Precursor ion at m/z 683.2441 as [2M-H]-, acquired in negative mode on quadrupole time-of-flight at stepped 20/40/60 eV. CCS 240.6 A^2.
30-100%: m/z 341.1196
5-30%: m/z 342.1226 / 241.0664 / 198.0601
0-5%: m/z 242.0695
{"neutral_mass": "342.1249", "formula": "C15H22N2O5S", "groups": "carboxylic acid; amide; sulfonamide; benzene ring", "smiles": "C(NC(=O)c1ccc(S(=O)(=O)NC(C)C)cc1)C(C)(C)C(=O)O"}
